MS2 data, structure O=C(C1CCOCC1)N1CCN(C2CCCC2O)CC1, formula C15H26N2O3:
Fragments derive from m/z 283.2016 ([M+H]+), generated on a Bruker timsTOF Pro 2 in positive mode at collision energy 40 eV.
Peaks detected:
s (30-100%) | 171.1498 [C9H19N2O+]
m (5-30%) | 153.1391 [C9H17N2+]	85.0649 [C5H9O+]	87.0919 [C4H11N2+]	182.1187 [C10H16NO2+]	169.1340 [C9H17N2O+]	128.1073 [C7H14NO+]	156.1025 [C8H14NO2+]	110.0969 [C7H12N+]	240.1600 [C13H22NO3+]
w (0-5%) | 85.0759 [C4H9N2+]	67.0544 [C5H7+]	125.1074 [C7H13N2+]	283.2012 [C15H27N2O3+]
CCS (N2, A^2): 174.9
